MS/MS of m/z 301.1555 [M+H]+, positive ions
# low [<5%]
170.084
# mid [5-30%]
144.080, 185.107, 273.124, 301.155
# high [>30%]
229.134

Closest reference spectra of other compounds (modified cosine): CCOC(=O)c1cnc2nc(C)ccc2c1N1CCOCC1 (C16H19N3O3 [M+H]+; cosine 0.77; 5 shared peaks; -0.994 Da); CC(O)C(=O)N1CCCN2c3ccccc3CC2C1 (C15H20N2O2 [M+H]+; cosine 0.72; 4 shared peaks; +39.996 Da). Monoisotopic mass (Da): 300.1474. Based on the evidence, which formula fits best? C17H20N2O3. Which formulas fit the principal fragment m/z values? 273.124 C15H17N2O3+; 229.134 C14H17N2O+; 185.107 C12H13N2+; 170.084 C11H10N2+; 144.080 C10H10N+. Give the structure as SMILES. CCOC(=O)c1cnc2ccc(C)cc2c1N1CCOCC1. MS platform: Orbitrap ID-X. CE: NCE 45.
